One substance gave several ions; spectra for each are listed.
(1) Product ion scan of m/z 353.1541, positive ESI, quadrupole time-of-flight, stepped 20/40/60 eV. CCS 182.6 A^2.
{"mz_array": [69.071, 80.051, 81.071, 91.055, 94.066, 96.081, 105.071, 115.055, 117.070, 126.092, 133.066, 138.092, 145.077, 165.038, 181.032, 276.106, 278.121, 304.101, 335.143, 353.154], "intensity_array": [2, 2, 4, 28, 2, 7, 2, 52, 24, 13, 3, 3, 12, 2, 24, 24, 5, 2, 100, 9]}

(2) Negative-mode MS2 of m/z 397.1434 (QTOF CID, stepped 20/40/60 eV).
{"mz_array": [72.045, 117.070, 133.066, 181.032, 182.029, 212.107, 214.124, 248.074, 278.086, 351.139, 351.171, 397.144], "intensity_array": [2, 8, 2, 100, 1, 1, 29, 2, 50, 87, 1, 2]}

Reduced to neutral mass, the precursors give 352.1468 from 353.1541 as [M+H]+, 352.1452 from 397.1434 as [M+HCOO]-.
{"formula": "C17H24N2O4S", "fragments": "from the [M+HCOO]- precursor, 351.139 C17H23N2O4S-; 278.086 C14H16NO3S-; 181.032 C9H9O2S-; 117.070 C9H9-", "smiles": "CNC(=O)CC1(O)CCCN(S(=O)(=O)c2ccc(C3CC3)cc2)C1"}
